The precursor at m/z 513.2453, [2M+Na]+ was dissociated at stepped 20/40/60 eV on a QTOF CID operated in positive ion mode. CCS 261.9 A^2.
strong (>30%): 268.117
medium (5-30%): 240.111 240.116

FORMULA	C12H15N5O
SMILES	O=C(NC1CCCCC1)c1ccc2nnnn2c1
NAME	N-cyclohexyl-[1,2,3,4]tetrazolo[1,5-a]pyridine-6-carboxamide
